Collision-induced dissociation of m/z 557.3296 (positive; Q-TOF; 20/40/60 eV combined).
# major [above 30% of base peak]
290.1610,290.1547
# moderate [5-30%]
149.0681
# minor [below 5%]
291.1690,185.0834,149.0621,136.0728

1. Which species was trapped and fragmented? [2M+Na]+
2. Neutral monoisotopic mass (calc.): 267.1695
3. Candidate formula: C12H21N5O2
4. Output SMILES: CNC(=O)C1(COC)CCCN1Cc1nc(C)n[nH]1
